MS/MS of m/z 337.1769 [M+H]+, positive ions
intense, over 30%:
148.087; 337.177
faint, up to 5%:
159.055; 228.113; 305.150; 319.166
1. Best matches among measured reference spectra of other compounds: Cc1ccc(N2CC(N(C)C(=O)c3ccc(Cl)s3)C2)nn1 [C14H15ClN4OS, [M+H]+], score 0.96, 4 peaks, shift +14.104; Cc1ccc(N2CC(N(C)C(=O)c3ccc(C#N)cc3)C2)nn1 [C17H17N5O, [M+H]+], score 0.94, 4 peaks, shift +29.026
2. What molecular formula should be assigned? C18H20N6O
3. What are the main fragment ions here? 148.087 C8H10N3+
4. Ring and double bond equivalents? 12
5. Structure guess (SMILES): Cc1ccc(N2CC(N(C)C(=O)c3nn(C)c4ccccc34)C2)nn1
6. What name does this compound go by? N,1-dimethyl-N-[1-(6-methylpyridazin-3-yl)azetidin-3-yl]-1H-indazole-3-carboxamide
7. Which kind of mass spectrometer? Orbitrap ID-X
8. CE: NCE 20%
